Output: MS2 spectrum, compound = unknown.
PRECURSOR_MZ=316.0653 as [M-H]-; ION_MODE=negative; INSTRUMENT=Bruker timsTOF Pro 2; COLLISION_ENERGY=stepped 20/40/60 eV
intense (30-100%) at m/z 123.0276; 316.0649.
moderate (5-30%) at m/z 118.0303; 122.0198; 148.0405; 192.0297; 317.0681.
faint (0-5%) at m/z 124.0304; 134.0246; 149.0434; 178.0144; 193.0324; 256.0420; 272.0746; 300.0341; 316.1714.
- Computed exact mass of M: 317.0722
- The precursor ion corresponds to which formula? C16H14NO4S-
- Main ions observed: 192.0297 C9H6NO4-, 148.0405 C8H6NO2-, 123.0276 C7H7S-
- Write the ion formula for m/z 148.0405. C8H6NO2-
- Which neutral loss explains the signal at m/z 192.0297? C7H8S
- From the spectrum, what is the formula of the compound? C16H15NO4S
- Degrees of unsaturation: 10
- Which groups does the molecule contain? carboxylic acid; amide; methoxy; benzene ring; thiophene
- Enter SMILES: COc1cc(NC(=O)c2sccc2C2CC2)ccc1C(=O)O
